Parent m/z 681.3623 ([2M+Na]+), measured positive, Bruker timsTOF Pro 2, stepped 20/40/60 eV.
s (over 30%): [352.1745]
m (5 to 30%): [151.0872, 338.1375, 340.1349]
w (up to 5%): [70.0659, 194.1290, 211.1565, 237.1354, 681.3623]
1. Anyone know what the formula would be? C17H23N5O2
2. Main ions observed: 352.1745 C17H23N5NaO2+; 151.0872 C8H11N2O+
3. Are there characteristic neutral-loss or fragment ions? 70.0659 = pyrrolinium (proline/pyrrolidine immonium)
4. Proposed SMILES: CC(C)n1ccc(CC(=O)N2CCCC2c2noc(C3CC3)n2)n1
